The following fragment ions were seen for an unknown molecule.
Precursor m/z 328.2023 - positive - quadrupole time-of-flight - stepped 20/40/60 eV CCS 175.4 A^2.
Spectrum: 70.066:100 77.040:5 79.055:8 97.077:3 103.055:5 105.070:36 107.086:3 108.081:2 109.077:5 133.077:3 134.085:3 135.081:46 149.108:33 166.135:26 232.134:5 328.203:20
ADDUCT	[M+H]+
NEUTRAL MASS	327.1947
PRECURSOR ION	C19H26N3O2+
FRAGMENTS	135.081 C9H11O+, 105.070 C8H9+, 70.066 C4H8N+
DIAGNOSTIC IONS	77.040 = phenyl, 70.066 = pyrrolinium (proline/pyrrolidine immonium)
FORMULA	C19H25N3O2
RDBE	9
GROUPS	amide; methoxy; benzene ring; pyrrolidine; pyrazole
SMILES	COc1ccc(C)cc1CC(=O)N1CCCC1c1c(C)n[nH]c1C
